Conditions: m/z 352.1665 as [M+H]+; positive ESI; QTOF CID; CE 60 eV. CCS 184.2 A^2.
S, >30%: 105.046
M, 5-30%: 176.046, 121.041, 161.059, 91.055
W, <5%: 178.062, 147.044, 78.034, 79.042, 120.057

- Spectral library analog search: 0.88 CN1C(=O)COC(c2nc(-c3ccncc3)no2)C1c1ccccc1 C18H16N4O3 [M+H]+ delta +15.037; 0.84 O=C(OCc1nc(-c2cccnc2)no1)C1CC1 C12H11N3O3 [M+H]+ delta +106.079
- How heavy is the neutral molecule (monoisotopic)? 351.1583
- Formula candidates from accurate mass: C20H21N3O3 (+2.7 ppm), C15H22ClN7O (+5.1 ppm), C15H21F4N3O2 (+6.4 ppm), C18H20F3N3O (+9.6 ppm); 51 CHNOPSFCl formulas within 10 ppm
- From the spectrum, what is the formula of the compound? C20H21N3O3
- SMILES: CCC(C)C(C(=O)OCc1nc(-c2cccnc2)no1)c1ccccc1
